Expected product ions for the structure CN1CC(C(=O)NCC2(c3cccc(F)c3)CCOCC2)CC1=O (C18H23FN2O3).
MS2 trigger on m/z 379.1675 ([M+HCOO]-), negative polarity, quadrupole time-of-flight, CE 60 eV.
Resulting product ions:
95.031 40
111.032 21
121.045 401
121.051 50
135.058 54
135.062 155
147.062 180
148.035 34
149.040 33
149.077 357
159.062 266
160.070 20
175.056 144
177.073 999
179.088 660
290.125 25
Collision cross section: 189.0
